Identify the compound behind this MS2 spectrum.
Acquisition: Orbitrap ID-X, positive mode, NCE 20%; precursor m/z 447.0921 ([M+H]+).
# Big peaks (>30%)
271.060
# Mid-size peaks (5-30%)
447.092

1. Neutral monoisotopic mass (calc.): 446.0849
2. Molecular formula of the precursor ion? C21H19O11+
3. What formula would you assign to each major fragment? 271.060 C15H11O5+
4. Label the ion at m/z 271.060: C15H11O5+
5. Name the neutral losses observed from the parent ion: C6H8O6 (an anhydro-hexuronic acid) to 271.060
6. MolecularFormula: C21H18O11
7. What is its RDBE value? 13
8. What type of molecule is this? Flavonoid glycosides
9. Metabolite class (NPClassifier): Shikimates and Phenylpropanoids > Flavonoids
10. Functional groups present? carboxylic acid, phenol, alcohol, glycoside, benzene ring
11. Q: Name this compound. apigenin-7-O-glucuronide
12. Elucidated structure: O=C(O)C1OC(Oc2cc(O)c3c(=O)cc(-c4ccc(O)cc4)oc3c2)C(O)C(O)C1O
